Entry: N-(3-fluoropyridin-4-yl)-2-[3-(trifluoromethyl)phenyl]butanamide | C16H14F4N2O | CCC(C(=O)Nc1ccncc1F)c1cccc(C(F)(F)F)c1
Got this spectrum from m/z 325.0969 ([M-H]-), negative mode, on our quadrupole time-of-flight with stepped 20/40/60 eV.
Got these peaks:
	145.0288 = 7
	147.0614 = 4
	167.0677 = 4
	171.0427 = 30
	185.0583 = 5
	187.0740 = 100
	305.0915 = 28
	325.0971 = 83
Ion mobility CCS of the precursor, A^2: 172.9
